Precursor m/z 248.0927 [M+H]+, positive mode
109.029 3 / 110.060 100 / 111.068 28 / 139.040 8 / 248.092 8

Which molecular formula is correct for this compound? C13H13NO4
Structural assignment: Cc1oc(COc2ccc3c(c2)OCO3)nc1C
Instrument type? Bruker timsTOF Pro 2
Which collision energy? 20 eV
